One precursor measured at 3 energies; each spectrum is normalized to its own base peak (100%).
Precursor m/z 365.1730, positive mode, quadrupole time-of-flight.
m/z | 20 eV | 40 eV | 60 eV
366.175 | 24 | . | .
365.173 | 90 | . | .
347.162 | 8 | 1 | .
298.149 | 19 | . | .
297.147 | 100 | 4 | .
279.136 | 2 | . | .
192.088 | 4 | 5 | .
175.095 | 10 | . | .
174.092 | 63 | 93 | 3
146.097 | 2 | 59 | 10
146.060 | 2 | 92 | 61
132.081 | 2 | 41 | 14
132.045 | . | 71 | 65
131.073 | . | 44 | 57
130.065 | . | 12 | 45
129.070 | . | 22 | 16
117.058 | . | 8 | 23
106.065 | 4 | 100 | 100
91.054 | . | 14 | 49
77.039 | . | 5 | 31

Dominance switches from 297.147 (C15H17N6O+) to 106.065 (C7H8N+) across the collision energy range.
Question: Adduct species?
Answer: [M+H]+
Question: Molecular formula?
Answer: C19H20N6O2
Question: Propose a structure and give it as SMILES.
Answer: Cc1cc(C)n2nc(C(=O)NCc3cccc(NC(=O)C4CC4)c3)nc2n1
